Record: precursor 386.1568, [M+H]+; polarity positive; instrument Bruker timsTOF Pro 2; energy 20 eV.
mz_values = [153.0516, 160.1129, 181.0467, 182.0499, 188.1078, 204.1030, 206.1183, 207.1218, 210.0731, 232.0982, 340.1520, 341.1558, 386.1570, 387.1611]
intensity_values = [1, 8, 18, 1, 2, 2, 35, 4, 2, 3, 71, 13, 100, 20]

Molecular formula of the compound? C22H21F2NO3. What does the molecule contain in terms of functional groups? carboxylic acid; amide; benzene ring; piperidine; aryl fluoride. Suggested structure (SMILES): O=C(C1CC1c1cccc(F)c1F)N1CCC(C(=O)O)(c2ccccc2)CC1.
